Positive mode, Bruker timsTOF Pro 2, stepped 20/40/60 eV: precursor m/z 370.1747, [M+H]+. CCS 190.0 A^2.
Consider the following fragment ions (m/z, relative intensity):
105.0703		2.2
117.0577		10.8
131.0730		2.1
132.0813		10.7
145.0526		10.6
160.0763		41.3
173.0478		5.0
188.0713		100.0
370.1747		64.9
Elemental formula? C18H22F3N3O2
Candidate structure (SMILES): CC1(C)C(=O)Nc2cc(C(=O)NCC3CCN(CC(F)(F)F)C3)ccc21
